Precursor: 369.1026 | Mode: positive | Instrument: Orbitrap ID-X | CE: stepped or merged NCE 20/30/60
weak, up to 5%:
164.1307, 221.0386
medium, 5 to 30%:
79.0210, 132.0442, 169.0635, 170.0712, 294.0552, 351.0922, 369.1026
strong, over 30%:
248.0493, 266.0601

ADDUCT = [M+H]+
FORMULA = C18H16N4O3S
SMILES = CS(=O)(=O)c1ccc(-c2cnc(N)c(C(=O)Nc3ccccc3)n2)cc1
